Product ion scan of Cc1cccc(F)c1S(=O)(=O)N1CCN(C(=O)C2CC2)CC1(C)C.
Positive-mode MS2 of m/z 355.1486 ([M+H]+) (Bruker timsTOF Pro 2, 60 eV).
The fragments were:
69.0343 111 C4H5O+
83.0299 167
84.0819 152 C5H10N+
98.0968 42 C6H12N+
109.0455 999 C7H6F+
137.0516 157
166.1235 35
173.0076 211 C7H6FO2S+
CCS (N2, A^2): 178.5
